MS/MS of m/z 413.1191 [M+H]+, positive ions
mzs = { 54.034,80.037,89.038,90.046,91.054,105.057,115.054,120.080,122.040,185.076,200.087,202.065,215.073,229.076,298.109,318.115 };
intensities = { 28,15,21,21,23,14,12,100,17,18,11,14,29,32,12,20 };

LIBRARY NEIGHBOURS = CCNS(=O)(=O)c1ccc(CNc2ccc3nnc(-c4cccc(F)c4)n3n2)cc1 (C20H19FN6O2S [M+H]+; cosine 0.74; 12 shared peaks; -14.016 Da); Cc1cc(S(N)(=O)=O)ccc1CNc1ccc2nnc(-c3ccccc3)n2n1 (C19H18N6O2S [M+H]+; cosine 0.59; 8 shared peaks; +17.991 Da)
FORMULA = C19H17FN6O2S
FRAGMENTS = 318.115 C18H13FN5+, 298.109 C18H12N5+, 215.073 C11H8FN4+, 91.054 C7H7+, 89.038 C7H5+
DIAGNOSTIC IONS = 91.054 = benzyl/tropylium
SMILES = CNS(=O)(=O)c1ccc(CNc2ccc3nnc(-c4ccccc4F)n3n2)cc1
INSTRUMENT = Orbitrap ID-X
COLLISION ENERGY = 60% (normalized)
